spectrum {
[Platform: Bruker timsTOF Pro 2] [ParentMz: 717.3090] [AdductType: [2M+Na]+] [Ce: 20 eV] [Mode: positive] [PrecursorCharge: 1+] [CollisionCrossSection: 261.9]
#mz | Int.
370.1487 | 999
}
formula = C16H21N5O4
